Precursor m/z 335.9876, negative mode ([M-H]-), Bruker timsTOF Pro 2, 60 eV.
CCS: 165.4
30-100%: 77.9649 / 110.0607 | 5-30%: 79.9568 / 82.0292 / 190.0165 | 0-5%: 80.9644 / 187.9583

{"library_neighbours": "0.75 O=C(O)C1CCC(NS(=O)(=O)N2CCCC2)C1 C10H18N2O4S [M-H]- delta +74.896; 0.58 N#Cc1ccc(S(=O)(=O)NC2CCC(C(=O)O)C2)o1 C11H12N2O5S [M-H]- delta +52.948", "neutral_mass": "336.9942", "candidate_formulas": "C15H6ClF2NO4 (-1.4 ppm), C12H13Cl2NO4S (+1.9 ppm), C8H12Cl2F2N3O3P (-3.7 ppm), C11H7F3NO6P (-4.2 ppm), C7F5N9S (+9.3 ppm); 102 CHNOPSFCl formulas within 10 ppm", "formula": "C12H13Cl2NO4S", "fragments": "110.0607 C6H8NO-, 82.0292 C4H4NO-, 77.9649 NO2S-", "name": "rac-(1R,3S)-3-(2,6-dichlorobenzenesulfonamido)cyclopentane-1-carboxylic acid", "smiles": "O=C(O)C1CCC(NS(=O)(=O)c2c(Cl)cccc2Cl)C1"}
